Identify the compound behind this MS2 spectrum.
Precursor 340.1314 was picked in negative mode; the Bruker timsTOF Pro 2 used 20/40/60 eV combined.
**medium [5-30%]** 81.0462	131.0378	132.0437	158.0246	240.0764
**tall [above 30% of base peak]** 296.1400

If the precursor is [M-H]-, then M = 340.1314 + 1.0073 = 341.1387 Da.
Note: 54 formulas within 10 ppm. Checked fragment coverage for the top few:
C11H25ClN5O3P +0.9 ppm, 95%
C18H19N3O4 +3.3 ppm, 100%
C13H20ClN7O2 +5.8 ppm, 100%
C12H20N7O3P +6.3 ppm, 100%
Tied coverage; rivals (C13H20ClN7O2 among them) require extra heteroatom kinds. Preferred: C18H19N3O4, +3.3 ppm, RDBE 11.
Consistent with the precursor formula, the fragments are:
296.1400 C17H18N3O2-, loss of carbon dioxide (CO2)
240.0764 C13H10N3O2-, loss of C5H8O2
158.0246 C9H4NO2-, loss of C9H14N2O2
132.0437 C8H6NO-, loss of C10H12N2O3
131.0378 C8H5NO-, loss of C10H13N2O3
81.0462 C4H5N2-, loss of C14H13NO4
Pieces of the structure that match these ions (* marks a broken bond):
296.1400 *c1cc2cc(NC(=O)c3cn(C(C)(C)C)nc3C)ccc2o1
240.0764 *c1cc2cc(NC(=O)c3cn(*)nc3C)ccc2o1
132.0437 *Nc1ccc2oc(*)cc2c1
131.0378 *Nc1ccc2oc(*)cc2c1
With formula C18H19N3O4, the structure that explains the spectrum is Cc1nn(C(C)(C)C)cc1C(=O)Nc1ccc2oc(C(=O)O)cc2c1.
